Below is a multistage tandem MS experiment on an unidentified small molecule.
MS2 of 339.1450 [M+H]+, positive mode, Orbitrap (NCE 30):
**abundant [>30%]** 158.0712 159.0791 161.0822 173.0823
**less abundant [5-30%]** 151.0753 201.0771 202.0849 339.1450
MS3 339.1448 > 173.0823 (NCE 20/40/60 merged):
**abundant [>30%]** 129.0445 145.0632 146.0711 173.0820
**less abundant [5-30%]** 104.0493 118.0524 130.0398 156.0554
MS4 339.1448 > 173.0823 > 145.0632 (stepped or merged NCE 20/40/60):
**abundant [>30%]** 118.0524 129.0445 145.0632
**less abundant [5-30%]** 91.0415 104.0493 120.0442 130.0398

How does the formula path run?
C18H19N4O3+ -(C9H10O3)-> C9H9N4+ -(CH2N)-> C8H7N3+
1. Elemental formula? C18H18N4O3
2. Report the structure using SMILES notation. CCOc1ccccc1OCC(=O)NN=C1N=C(N)c2ccccc21
